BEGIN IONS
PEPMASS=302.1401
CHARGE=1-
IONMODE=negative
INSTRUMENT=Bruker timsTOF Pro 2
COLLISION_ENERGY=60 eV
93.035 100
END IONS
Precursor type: [M-H]-
Monoisotopic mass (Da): 303.1471
Top-ranked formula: C17H21NO4
Product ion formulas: 93.035 C6H5O-
Q: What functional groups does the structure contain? carboxylic acid, amide, benzene ring
What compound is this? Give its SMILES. C(=O)(O)C(C)(COc1ccccc1)NC(=O)C1CC1C1CC1
Substance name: 2-({[1,1'-bi(cyclopropane)]-2-yl}formamido)-2-methyl-3-phenoxypropanoic acid
